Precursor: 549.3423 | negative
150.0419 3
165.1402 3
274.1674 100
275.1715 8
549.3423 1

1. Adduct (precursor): [2M-H]-
2. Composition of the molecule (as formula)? C14H21N5O
3. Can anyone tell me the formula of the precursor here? C28H41N10O2-
4. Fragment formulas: 274.1674 C14H20N5O-
5. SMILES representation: CC(C)(C)C1CCCC1Nc1nc(=O)c2cn[nH]c2[nH]1
6. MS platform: Bruker timsTOF Pro 2
7. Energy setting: 20/40/60 eV combined
8. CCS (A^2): 240.3
